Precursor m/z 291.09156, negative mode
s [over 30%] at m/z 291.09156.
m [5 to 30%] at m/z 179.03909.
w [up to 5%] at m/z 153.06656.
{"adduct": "[M-H]-", "formula": "C13H16N4O2S", "rdbe": "8", "smiles": "Cn1cc(-c2csc(NC(=O)C3CCOCC3)n2)cn1", "instrument": "Orbitrap ID-X", "collision_energy": "NCE 20"}
